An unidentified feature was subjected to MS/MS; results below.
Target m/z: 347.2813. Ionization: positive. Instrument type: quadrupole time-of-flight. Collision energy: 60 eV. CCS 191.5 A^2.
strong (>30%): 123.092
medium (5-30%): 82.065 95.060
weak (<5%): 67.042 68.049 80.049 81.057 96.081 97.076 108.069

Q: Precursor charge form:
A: [M+H]+
Q: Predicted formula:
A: C20H34N4O
Q: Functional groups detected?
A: amide, tertiary amine, piperidine, pyrazole
Q: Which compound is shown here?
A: 2-cyclohexyl-N-{1-[(3-ethyl-1-methyl-1H-pyrazol-4-yl)methyl]piperidin-4-yl}acetamide
Q: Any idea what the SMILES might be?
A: C(c1cn(C)nc1CC)N1CCC(NC(=O)CC2CCCCC2)CC1
